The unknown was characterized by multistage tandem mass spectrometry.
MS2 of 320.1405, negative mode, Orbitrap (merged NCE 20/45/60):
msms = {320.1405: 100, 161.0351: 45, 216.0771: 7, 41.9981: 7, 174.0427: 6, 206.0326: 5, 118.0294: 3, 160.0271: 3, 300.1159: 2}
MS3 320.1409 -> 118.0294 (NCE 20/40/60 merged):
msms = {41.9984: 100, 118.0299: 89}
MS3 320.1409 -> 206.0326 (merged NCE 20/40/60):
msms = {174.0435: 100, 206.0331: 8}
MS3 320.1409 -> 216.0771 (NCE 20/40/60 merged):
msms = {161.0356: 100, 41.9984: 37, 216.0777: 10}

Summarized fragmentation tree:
C19H18N3O2- -(C8H8)-> C11H10N3O2-
1. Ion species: [M-H]-
2. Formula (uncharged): C19H19N3O2
3. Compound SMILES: O=c1[nH]c2ccccc2c(=O)n1CCN1CCc2ccccc2C1
